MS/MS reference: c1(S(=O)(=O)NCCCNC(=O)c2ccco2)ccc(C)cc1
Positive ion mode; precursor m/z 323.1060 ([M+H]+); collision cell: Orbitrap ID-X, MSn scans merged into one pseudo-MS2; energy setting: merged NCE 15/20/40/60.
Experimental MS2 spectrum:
abundant [>30%]: m/z 95.0126 [C5H3O2+]	152.0705 [C8H10NO2+]	323.1057 [C15H19N2O4S+]
less abundant [5-30%]: m/z 91.0541 [C7H7+]	109.0646	119.0602 [C7H7N2+]	124.0392 [C6H6NO2+]	155.0159 [C7H7O2S+]	255.0796 [C11H15N2O3S+]
low abundance [<5%]: m/z 58.0650 [C3H8N+]	65.0384	139.0211 [C7H7OS+]	212.0740 [C10H14NO2S+]
